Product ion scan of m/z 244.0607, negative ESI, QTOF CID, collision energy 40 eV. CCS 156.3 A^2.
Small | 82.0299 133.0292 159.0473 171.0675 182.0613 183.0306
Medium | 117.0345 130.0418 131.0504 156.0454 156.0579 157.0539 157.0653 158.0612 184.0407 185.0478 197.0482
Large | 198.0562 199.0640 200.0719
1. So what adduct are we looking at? [M-H]-
2. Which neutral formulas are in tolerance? C8H12ClN5O2 (+0.1 ppm), C11H13F2NOS (-2.5 ppm), C13H11NO4 (-3.4 ppm), C7H17Cl2N3O2 (-7.4 ppm), C9H15N3OS2 (+9.5 ppm); 18 CHNOPSFCl formulas within 10 ppm
3. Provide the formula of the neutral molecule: C13H11NO4
4. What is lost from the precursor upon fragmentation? CO2 (carbon dioxide) to 200.0719, CH2O2 (formic acid (or H2O + CO)) to 198.0562
5. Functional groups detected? carboxylic acid, phenol, benzene ring, pyridine
6. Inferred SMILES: Cc1[nH]c(=O)c(C(=O)O)cc1-c1ccc(O)cc1
